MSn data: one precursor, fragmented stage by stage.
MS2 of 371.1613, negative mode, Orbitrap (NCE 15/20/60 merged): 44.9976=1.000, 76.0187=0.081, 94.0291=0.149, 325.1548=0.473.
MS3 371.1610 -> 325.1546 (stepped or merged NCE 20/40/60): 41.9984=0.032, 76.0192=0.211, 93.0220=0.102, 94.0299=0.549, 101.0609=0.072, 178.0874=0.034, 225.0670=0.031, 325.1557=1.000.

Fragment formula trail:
C20H23N2O5- -(CH2O2)-> C19H21N2O3-
{"adduct": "[M+HCOO]-", "formula": "C19H22N2O3", "name": "6-(oxan-4-yloxy)-N-(1-phenylethyl)pyridine-3-carboxamide", "smiles": "CC(NC(=O)c1ccc(OC2CCOCC2)nc1)c1ccccc1"}
